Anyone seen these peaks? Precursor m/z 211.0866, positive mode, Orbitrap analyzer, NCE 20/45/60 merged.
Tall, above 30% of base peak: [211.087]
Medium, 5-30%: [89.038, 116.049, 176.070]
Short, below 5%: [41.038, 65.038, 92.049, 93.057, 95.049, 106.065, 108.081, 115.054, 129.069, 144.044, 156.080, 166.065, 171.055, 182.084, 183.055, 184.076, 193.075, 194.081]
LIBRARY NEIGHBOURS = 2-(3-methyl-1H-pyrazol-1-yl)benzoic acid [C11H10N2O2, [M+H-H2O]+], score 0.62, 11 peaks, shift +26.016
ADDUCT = [M+H-H2O]+
CANDIDATE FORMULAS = C13H12N2O2 (0.0 ppm), C5H14ClFN6O (-1.2 ppm), C10H16ClF3 (+2.7 ppm), C6H12N8S (-3.0 ppm), C8H15F3N2S (-4.0 ppm); 8 CHNOPSFCl formulas within 5 ppm
FORMULA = C13H12N2O2
FRAGMENTS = 166.065 C12H8N+, 92.049 C6H6N+, 89.038 C7H5+
SMILES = O=C(O)c1ccccc1-n1ccc(C2CC2)n1
